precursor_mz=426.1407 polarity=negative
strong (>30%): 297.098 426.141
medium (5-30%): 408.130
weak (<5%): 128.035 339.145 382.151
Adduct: [M-H]-
Formula: C20H21N5O6
Class: Amino acids, peptides, and analogues
Smiles: Nc1nc(=O)c2c(CCc3ccc(C(=O)NC(CCC(=O)O)C(=O)O)cc3)c[nH]c2[nH]1
Instrument: Orbitrap ID-X
Collision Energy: 20% (normalized)
